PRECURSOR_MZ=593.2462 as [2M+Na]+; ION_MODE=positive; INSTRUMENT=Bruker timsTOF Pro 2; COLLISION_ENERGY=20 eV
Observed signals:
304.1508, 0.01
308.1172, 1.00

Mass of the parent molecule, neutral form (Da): 285.1277
Proposed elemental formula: C16H16FN3O
